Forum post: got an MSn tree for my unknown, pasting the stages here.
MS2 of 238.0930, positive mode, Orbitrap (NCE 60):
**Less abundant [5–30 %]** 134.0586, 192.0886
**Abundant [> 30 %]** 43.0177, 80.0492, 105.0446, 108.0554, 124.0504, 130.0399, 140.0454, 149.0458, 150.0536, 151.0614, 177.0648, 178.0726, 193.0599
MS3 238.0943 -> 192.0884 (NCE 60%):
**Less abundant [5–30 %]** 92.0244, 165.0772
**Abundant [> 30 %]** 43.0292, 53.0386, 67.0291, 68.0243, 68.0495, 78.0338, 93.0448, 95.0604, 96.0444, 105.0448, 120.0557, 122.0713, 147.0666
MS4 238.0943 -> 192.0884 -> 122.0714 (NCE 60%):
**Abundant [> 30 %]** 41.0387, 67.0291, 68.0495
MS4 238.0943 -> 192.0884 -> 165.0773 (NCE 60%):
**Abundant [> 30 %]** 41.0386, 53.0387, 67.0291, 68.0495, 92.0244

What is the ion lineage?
C9H12N5O3+ -(CH2O2)-> C8H10N5O+ -(CHN)-> C7H9N4O+
Q: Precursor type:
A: [M+H]+
Q: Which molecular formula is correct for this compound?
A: C9H11N5O3
Q: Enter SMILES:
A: CC(O)C(O)c1cnc2[nH]c(N)nc(=O)c2n1
